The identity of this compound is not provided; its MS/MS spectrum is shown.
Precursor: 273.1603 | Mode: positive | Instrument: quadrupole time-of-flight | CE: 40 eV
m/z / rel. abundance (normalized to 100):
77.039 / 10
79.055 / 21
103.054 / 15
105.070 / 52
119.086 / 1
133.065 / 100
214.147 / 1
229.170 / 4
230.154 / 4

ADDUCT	[M+H-NH3]+
FORMULA	C16H23N3O2
GROUPS	amide; urea; benzene ring; piperidine
SMILES	CCc1ccc(C(=O)N2CCCCC2CNC(N)=O)cc1
